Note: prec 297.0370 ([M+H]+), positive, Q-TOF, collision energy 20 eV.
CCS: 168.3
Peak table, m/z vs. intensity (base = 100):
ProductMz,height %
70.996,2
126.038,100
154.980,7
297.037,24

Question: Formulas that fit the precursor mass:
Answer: C12H12N2O3S2 (+2.7 ppm), C7H14ClFO9 (-4.4 ppm), C11H7F2N4O2P (+7.6 ppm), C8H12ClF3O6 (+7.7 ppm), C7H10F2N6OS2 (-9.6 ppm); 73 CHNOPSFCl formulas within 10 ppm
Question: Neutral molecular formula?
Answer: C12H12N2O3S2
Question: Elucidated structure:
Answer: CCc1nc(CNC(=O)c2ccc(C(=O)O)s2)cs1
